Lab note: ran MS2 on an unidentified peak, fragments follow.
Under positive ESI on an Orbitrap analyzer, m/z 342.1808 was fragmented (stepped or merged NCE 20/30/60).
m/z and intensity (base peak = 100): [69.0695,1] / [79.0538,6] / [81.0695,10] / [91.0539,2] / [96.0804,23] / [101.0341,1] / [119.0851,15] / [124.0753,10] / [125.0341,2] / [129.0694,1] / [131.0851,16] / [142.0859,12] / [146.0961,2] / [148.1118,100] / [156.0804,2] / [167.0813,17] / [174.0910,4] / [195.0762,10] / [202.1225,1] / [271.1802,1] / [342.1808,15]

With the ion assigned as [M+H]+, the free molecule has mass 342.1808 - 1.0073 = 341.1735.
A 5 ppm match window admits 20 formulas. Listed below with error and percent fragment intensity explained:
C19H23N3O3 -1.2 ppm, 100%
C13H24N7O2P +1.8 ppm, 95%
C16H24FN3O4 -4.6 ppm, 99%
Assigned: C19H23N3O3; ppm error -1.2; rings + double bonds 10.
Going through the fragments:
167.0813 C8H11N2O2+, loss of C11H13NO
148.1118 C10H14N+, loss of C9H10N2O3
131.0851 C10H11+, loss of C9H13N3O3
119.0851 C9H11+, loss of C10H13N3O3
96.0804 C6H10N+, loss of C13H14N2O3
Possible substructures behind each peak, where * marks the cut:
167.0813 *C1CCC2(CC1)NC(=O)NC2=O
148.1118 *N1CCc2c(C)cccc2C1
131.0851 *CCc1c(C)cccc1C*
Record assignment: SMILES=Cc1cccc2c1CCN(C(=O)C1CCC3(CC1)NC(=O)NC3=O)C2; formula=C19H23N3O3
